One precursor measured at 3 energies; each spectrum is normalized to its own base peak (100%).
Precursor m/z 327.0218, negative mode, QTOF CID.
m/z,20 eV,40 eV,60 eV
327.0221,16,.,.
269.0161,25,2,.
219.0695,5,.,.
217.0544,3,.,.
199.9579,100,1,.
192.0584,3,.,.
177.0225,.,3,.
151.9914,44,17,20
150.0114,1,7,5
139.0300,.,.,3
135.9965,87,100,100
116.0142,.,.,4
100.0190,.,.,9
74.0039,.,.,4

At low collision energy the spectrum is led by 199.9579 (C7H3ClNO2S-); at high energy, 135.9965 (C7H3ClN-) takes over.
{"adduct": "[M-H]-", "fragments": "269.0161 C11H10ClN2O2S-; 199.9579 C7H3ClNO2S-; 135.9965 C7H3ClN-", "formula": "C13H13ClN2O4S", "smiles": "N#Cc1cc(Cl)ccc1S(=O)(=O)N(CC(=O)O)C1CCC1", "name": "2-(N-cyclobutyl-4-chloro-2-cyanobenzenesulfonamido)acetic acid"}
